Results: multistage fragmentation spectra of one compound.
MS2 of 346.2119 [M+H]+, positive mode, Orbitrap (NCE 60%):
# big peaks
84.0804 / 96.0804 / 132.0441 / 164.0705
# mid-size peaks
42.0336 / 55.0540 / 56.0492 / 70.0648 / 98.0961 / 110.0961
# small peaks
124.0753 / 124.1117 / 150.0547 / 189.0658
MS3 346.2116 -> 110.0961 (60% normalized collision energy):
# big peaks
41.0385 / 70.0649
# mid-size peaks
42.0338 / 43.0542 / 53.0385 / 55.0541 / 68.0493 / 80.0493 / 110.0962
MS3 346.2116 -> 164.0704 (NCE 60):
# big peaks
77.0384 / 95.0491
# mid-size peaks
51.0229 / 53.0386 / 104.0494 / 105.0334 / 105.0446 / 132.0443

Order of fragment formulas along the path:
C19H28N3O3+ -(C12H16N2O3)-> C7H12N+
C19H28N3O3+ -(C10H18N2O)-> C9H10NO2+
Formula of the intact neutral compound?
C19H27N3O3
Identify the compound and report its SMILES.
COC(=O)c1ccccc1NC(=O)CN1CCC(N2CCCC2)CC1
